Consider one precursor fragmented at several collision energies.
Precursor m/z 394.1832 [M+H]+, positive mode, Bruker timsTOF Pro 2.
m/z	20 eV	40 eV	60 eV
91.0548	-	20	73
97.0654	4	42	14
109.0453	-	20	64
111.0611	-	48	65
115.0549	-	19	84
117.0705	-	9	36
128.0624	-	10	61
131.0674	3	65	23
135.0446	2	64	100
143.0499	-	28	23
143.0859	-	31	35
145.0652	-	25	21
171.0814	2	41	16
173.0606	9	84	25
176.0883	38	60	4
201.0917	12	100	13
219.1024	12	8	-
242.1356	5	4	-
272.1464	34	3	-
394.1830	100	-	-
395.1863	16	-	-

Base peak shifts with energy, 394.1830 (C21H26F2NO4+) first, then 135.0446 (C8H7O2+) at the top of the ramp.
Question: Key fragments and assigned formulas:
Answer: 272.1464 C14H20F2NO2+, 176.0883 C8H12F2NO+, 145.0652 C10H9O+, 143.0859 C11H11+, 135.0446 C8H7O2+, 131.0674 C7H9F2+, 128.0624 C10H8+, 109.0453 C7H6F+
Question: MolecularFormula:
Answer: C21H25F2NO4
Question: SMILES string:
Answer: O=C(NCC1(c2ccc3c(c2)OCO3)CCOCC1)C1CCCC2C1C2(F)F
Question: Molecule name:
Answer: N-{[4-(1,3-dioxaindan-5-yl)oxan-4-yl]methyl}-7,7-difluorobicyclo[4.1.0]heptane-2-carboxamide
